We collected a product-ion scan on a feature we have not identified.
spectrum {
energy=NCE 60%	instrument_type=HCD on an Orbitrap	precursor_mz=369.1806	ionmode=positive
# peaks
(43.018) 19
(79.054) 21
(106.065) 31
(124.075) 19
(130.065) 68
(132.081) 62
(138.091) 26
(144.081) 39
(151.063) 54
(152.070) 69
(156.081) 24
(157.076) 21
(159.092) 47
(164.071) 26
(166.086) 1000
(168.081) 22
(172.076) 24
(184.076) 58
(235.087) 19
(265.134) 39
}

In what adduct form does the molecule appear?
[M+H]+
Molecular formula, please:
C21H24N2O4
Into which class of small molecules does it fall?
Alkaloids and derivatives > Macroline alkaloids
Give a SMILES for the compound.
C12(O)CC3C(=CC)CN1C(Cc1c2[nH]c2ccccc12)C3(CO)C(=O)OC
Identified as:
19Z-16-epi-Voacarpine
